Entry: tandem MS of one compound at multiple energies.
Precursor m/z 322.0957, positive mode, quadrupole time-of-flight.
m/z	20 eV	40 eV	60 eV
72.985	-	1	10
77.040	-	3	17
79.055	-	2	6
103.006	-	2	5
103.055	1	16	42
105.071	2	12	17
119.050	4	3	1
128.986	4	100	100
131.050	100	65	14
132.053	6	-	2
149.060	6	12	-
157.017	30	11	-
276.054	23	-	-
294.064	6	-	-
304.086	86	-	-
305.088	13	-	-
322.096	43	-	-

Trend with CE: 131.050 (C9H7O+) dominant early, 128.986 (C4H2ClN2O+) dominant late.
{"adduct": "[M+H]+", "fragments": "304.086 C15H15ClN3O2+; 276.054 C13H11ClN3O2+; 157.017 C6H6ClN2O+; 149.060 C9H9O2+; 131.050 C9H7O+; 128.986 C4H2ClN2O+; 105.071 C8H9+; 103.055 C8H7+", "formula": "C15H16ClN3O3", "smiles": "O=C(O)c1ccc(CCNC(=O)c2c(Cl)cnn2CC)cc1", "name": "4-{2-[(4-chloro-1-ethyl-1H-pyrazol-5-yl)formamido]ethyl}benzoic acid"}
